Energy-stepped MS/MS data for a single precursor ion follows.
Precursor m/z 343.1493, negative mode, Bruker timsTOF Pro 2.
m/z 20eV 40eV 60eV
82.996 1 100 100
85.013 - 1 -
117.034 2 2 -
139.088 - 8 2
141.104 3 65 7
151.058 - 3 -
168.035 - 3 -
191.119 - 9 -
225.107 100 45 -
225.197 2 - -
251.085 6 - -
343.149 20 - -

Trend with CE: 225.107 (C11H17N2OS-) dominant early, 82.996 (C4H3S-) dominant late.
PRECURSOR_TYPE: [M-H]-. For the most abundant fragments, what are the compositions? 225.107 C11H17N2OS-, 141.104 C7H13N2O-, 82.996 C4H3S-. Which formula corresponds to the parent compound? C19H24N2O2S. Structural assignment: CC(C)CC(NC(=O)CNC(=O)Cc1ccccc1)c1cccs1. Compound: N-[3-methyl-1-(thiophen-2-yl)butyl]-2-(2-phenylacetamido)acetamide.
